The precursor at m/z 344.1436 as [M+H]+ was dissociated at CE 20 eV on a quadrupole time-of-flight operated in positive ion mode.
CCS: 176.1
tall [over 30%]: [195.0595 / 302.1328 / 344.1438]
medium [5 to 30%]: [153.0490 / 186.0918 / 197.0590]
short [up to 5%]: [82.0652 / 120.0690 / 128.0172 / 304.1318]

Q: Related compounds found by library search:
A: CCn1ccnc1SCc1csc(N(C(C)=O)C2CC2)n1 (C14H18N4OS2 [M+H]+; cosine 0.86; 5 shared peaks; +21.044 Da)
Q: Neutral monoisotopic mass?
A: 343.1354
Q: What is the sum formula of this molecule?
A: C18H21N3O2S
Q: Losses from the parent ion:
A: C2H2O (ketene) to 302.1328
Q: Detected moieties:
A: amide, aniline nitrogen, benzene ring, thiazole
Q: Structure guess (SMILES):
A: CC(=O)N(c1nc(CN2c3ccccc3OCC2C)cs1)C1CC1
